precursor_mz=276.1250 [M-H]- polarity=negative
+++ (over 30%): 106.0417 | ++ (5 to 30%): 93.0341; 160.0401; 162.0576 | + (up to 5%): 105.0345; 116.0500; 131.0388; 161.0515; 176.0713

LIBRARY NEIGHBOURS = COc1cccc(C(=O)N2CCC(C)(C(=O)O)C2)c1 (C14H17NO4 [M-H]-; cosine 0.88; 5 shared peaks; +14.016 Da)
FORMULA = C15H19NO4
SMILES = COc1cc(C(=O)N2CCC(C)(C(=O)O)C2)ccc1C
INSTRUMENT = Bruker timsTOF Pro 2
COLLISION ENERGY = 60 eV
CCS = 168.3
